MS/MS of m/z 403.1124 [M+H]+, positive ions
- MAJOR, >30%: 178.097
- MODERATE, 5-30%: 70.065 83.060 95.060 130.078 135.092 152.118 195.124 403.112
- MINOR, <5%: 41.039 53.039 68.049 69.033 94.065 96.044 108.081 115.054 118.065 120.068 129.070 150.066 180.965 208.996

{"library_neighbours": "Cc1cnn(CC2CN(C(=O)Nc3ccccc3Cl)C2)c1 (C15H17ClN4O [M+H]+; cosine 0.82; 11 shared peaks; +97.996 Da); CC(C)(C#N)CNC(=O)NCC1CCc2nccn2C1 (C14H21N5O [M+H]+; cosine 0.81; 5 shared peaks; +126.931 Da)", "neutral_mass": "402.1055", "formula": "C19H23BrN4O", "precursor_ion": "C19H24BrN4O+", "smiles": "Cc1cnn(C2CCN(C(=O)NCC3(c4cccc(Br)c4)CC3)C2)c1", "instrument": "Orbitrap ID-X", "collision_energy": "merged NCE 20/30/60"}
